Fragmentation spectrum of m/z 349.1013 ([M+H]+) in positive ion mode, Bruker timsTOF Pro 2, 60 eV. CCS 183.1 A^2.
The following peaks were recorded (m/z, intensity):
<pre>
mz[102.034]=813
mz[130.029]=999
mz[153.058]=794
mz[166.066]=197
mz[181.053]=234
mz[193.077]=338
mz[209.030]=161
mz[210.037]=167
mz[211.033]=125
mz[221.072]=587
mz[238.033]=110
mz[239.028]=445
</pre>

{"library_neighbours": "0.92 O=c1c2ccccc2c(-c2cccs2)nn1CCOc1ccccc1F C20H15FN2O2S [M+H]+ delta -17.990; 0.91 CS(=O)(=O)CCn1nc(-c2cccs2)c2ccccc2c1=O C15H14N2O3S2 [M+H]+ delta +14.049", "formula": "C20H16N2O2S", "fragments": "239.028 C13H7N2OS+, 238.033 C14H8NOS+, 211.033 C12H7N2S+, 130.029 C8H4NO+", "name": "2-(2-phenoxyethyl)-4-(thiophen-2-yl)-1,2-dihydrophthalazin-1-one", "smiles": "c1ccc(OCCn2nc(-c3cccs3)c3ccccc3c2=O)cc1"}
